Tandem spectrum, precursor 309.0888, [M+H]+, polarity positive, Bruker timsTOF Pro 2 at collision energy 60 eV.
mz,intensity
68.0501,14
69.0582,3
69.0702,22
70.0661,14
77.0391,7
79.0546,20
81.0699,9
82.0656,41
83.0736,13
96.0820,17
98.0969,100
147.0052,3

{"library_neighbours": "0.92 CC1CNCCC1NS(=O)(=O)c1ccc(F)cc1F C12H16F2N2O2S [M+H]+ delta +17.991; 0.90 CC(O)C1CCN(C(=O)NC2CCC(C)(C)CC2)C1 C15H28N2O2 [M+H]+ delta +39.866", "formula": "C12H15F3N2O2S", "smiles": "CC1CNCCC1NS(=O)(=O)c1c(F)cc(F)cc1F"}
